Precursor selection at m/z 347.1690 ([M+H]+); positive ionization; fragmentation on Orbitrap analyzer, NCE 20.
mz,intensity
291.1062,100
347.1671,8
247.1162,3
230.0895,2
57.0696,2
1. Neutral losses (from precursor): C4H8 (butene) to 291.1062; C5H8O2 (a Boc group, as isobutene + CO2) to 247.1162
2. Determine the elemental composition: C15H21F3N4O2
3. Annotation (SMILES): CC(C)(C)OC(=O)NC1CCN(c2cc(C(F)(F)F)ncn2)CC1
